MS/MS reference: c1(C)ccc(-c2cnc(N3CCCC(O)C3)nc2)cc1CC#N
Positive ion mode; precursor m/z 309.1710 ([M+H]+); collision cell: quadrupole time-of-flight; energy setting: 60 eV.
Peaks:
129.0706; 26
154.0660; 33
181.0770; 100
208.0881; 53
223.1088; 26
237.1157; 31
249.1149; 32
263.1300; 62
CCS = 181.9
